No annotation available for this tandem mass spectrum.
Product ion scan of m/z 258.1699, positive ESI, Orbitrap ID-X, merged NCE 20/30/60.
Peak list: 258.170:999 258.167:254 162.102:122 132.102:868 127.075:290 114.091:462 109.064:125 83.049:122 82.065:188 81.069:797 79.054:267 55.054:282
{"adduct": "[M+H]+", "formula": "C13H23NO4", "smiles": "COC1CC(CO)N(C(=O)C2CCCOCC2)C1"}
